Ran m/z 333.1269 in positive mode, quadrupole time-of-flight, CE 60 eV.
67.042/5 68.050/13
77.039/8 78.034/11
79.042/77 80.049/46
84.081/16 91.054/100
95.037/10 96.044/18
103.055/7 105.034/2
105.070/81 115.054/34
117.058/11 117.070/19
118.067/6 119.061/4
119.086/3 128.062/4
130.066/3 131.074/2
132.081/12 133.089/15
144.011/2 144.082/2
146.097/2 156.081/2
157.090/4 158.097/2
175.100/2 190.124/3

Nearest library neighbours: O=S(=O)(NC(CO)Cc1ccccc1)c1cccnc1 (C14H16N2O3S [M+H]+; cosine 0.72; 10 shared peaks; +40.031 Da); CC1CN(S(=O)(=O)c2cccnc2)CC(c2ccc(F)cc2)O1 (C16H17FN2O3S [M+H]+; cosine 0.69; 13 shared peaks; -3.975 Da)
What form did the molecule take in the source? [M+H]+
Mass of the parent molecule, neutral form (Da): 332.1195
Molecular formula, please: C17H20N2O3S
Structure, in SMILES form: CC1COC(c2ccccc2)C(C)N1S(=O)(=O)c1cccnc1
Compound: 3,5-dimethyl-2-phenyl-4-(pyridine-3-sulfonyl)morpholine
